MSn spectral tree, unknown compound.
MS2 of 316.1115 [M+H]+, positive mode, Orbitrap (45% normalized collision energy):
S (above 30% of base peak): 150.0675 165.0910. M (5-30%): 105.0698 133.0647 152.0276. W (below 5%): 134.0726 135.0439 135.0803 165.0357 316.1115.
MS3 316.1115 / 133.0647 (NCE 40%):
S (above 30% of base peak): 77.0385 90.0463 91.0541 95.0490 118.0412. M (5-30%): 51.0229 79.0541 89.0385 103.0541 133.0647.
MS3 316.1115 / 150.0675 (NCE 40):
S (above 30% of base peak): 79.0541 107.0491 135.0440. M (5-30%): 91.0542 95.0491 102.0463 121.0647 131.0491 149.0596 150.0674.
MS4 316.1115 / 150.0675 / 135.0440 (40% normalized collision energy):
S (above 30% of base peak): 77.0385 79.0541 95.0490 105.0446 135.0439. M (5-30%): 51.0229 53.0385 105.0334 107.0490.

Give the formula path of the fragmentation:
C16H18N3O2S+, minus C7H9N3OS gives C9H9O+
C16H18N3O2S+, minus C7H8N3S gives C9H10O2+, minus CH3 gives C8H7O2+
{"formula": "C16H17N3O2S", "smiles": "COc1ccc(CCNc2ncnc3sccc23)cc1OC"}
